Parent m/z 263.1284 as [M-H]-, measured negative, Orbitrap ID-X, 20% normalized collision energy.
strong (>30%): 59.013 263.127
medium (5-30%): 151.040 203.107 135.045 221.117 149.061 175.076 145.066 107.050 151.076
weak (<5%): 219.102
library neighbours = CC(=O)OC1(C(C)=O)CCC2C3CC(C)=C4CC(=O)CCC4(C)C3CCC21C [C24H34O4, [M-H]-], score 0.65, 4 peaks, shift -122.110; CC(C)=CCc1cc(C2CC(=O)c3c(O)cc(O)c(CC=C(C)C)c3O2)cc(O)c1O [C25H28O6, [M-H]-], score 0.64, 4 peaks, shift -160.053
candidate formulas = C15H20O4 (-1.8 ppm), C9H21N4O3P (+2.1 ppm), C8H17FN6O3 (+4.0 ppm), C8H20N6O2S (-4.4 ppm); 7 CHNOPSFCl formulas within 5 ppm
formula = C15H20O4
np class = Terpenoids / Meroterpenoids
groups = ketone; phenol; alcohol; benzene ring
name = Ligustiphenol
smiles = c1(C(C)(O)C(=O)C=CC(C)(C)O)ccc(C)cc1O
reported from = Ostericum grosseserratum
